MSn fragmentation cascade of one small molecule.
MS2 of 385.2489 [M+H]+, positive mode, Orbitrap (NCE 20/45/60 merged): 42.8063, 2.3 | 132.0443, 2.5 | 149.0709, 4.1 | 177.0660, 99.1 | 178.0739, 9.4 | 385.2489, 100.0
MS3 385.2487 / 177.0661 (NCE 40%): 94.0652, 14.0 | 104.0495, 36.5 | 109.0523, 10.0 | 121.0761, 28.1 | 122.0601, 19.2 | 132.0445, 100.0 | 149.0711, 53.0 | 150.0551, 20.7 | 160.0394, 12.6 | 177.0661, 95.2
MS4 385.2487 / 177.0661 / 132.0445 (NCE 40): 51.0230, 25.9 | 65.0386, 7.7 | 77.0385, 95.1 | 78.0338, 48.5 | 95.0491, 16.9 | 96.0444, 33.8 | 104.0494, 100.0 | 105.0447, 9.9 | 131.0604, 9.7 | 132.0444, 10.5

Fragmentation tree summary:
C23H33N2O3+, minus C14H24O gives C9H9N2O2+, minus CH3NO gives C8H6NO+
Candidate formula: C23H32N2O3. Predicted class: Isoindoles. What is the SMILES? CC1CCC2C(C)(C)C(O)CCC2(C)C12Cc1c(O)cc3c(c1O2)C(N)=NC3.
